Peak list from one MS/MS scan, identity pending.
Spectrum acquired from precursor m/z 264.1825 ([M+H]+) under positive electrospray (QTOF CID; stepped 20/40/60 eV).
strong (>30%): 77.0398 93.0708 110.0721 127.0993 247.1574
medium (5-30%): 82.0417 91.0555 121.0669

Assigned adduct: [M+H]+. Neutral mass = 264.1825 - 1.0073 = 263.1752 Da.
6 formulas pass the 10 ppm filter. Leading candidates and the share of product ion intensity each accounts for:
C10H22FN5O2 -2.0 ppm, 100%
C13H21N5O +2.3 ppm, 98%
C11H26N3O2P -4.0 ppm, 33%
Parsimony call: C13H21N5O (+2.3 ppm, RDBE 6) beats C10H22FN5O2, which covers the fragments equally but needs more heteroatom kinds.
Proposed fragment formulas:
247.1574 C13H19N4O+, loss of ammonia (H3N)
127.0993 C5H11N4+, loss of C8H11NO
110.0721 C5H8N3+, loss of C8H14N2O
93.0708 C7H9+, loss of C6H13N5O
91.0555 C7H7+, loss of C6H15N5O
82.0417 C3H4N3+, loss of C10H18N2O
77.0398 C6H5+, loss of C7H17N5O
Suggested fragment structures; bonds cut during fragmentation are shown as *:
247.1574 *C1CC2CC(C(=O)NCc3cnn(CC)n3)CC12
127.0993 *NCc1cnn(CC)n1
110.0721 *Cc1cnn(CC)n1
93.0708 *C1CC2CC(*)C2C1
What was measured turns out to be CCn1ncc(CNC(=O)C2CC3CC(N)C3C2)n1, i.e. C13H21N5O.
